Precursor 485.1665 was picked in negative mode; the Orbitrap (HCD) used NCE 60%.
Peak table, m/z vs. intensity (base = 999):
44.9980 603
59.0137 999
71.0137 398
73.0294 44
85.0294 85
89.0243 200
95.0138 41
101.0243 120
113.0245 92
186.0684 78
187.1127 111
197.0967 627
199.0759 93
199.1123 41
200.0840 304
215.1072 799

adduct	[M+HCOO]-
neutral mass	440.1682
formula	C21H28O10
fragments	215.1072 C14H15O2-, 197.0967 C14H13O-, 71.0137 C3H3O2-, 59.0137 C2H3O2-, 44.9980 CHO2-
diagnostic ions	113.0245 = hexuronic-acid or hexose ring fragment; 59.0137 = acetate or sugar cross-ring ion
class	Organooxygen compounds / Carbohydrates and carbohydrate conjugates
np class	Terpenoids / Sesquiterpenoids
smiles	CC1=C2C(=O)C=C(COC3OC(CO)C(O)C(O)C3O)C2C2OC(=O)C(C)C2C(O)C1
name	Cichorioside B
main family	Asteraceae
